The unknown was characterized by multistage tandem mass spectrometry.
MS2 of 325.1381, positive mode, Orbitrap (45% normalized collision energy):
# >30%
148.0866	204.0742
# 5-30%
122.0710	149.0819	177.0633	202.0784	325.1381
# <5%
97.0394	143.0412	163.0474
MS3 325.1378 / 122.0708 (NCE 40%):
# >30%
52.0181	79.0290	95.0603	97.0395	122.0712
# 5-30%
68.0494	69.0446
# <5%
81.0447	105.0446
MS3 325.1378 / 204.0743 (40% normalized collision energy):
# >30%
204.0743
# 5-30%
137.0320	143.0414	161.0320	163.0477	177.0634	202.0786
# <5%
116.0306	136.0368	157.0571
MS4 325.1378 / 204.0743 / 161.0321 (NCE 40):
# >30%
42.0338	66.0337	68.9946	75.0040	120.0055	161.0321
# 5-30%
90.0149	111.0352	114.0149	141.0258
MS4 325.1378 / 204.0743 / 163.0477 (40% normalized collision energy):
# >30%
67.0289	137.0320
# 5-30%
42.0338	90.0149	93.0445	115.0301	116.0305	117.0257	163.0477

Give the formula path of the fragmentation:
C14H16F3N6+, minus C8H8F3N3 gives C6H8N3+
C14H16F3N6+, minus C6H7N3 gives C8H9F3N3+, minus C2H5N gives C6H4F3N2+
C14H16F3N6+, minus C6H7N3 gives C8H9F3N3+, minus C2H3N gives C6H6F3N2+
- Fragmented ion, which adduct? [M+H]+
- Which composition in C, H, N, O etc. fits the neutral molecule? C14H15F3N6
- Proposed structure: Cc1nc(N2CCN(c3cnccn3)CC2)cc(C(F)(F)F)n1
